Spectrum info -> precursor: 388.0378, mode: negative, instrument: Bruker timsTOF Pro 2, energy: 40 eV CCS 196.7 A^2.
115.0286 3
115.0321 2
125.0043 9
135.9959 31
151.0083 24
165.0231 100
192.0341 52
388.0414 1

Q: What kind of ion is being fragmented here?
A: [M-H]-
Q: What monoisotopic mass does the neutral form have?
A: 389.0446
Q: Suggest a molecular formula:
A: C17H13Cl2N5O2
Q: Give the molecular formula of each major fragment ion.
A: 192.0341 C9H7ClN3-, 135.9959 C7H3ClN-, 115.0286 C7H3N2-
Q: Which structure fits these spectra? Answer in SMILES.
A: Cc1nn(-c2cccc(Cl)c2)nc1C(=O)Nc1ccc(C(N)=O)c(Cl)c1
